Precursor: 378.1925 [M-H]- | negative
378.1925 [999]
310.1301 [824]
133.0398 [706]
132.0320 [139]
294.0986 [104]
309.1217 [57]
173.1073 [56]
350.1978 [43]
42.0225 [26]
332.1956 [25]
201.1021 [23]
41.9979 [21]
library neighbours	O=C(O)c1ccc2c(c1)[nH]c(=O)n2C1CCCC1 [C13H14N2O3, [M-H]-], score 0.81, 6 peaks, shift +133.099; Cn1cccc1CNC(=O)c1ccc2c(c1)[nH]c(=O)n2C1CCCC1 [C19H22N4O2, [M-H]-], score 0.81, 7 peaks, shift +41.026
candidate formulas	C16H26ClN9 (-0.5 ppm), C20H29NO6 (+0.8 ppm), C13H26F5N5O2 (-2.3 ppm), C21H25N5O2 (-2.8 ppm), C13H26FN7O5 (+4.8 ppm); 23 CHNOPSFCl formulas within 5 ppm
formula	C21H25N5O2
fragments	350.1978 C20H24N5O-; 310.1301 C16H16N5O2-; 309.1217 C16H15N5O2-; 294.0986 C15H12N5O2-; 173.1073 C11H13N2-; 133.0398 C7H5N2O-
neutral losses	CO (carbon monoxide) to 350.1978
diagnostic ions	41.9979 = cyanate
smiles	CN(C)c1cc(CNC(=O)c2ccc3c(c2)[nH]c(=O)n3C2CCCC2)ccn1
instrument	Orbitrap ID-X
collision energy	stepped or merged NCE 20/45/60
